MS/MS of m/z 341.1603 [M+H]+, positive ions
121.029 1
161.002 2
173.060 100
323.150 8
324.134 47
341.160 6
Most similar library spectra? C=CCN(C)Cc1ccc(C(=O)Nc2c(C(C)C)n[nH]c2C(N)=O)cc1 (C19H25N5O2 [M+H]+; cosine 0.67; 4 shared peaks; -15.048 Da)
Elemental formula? C18H20N4O3
Key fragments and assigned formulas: 324.134 C18H18N3O3+; 323.150 C18H19N4O2+; 173.060 C11H9O2+
Which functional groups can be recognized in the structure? amide, benzene ring, pyrazole, alkyne
Putative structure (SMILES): C#CCCOc1ccc(C(=O)Nc2c(C(N)=O)n[nH]c2C(C)C)cc1
Instrument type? Orbitrap ID-X
Which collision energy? 15% (normalized)
